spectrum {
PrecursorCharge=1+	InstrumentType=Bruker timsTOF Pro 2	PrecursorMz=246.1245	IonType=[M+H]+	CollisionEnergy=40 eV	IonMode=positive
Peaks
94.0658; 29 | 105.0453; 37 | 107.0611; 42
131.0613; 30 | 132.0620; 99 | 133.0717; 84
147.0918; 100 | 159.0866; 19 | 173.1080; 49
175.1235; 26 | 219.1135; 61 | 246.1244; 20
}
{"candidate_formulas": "C10H16FN3O3 (-1.4 ppm), C5H17ClFN7O (+2.1 ppm), C13H15N3O2 (+3.3 ppm), C12H20ClNO2 (-4.2 ppm), C10H19ClF3N (+5.8 ppm); 10 CHNOPSFCl formulas within 10 ppm", "formula": "C13H15N3O2", "smiles": "CC1CC(C(=O)O)CN(c2cnccc2C#N)C1", "name": "1-(4-cyanopyridin-3-yl)-5-methylpiperidine-3-carboxylic acid"}
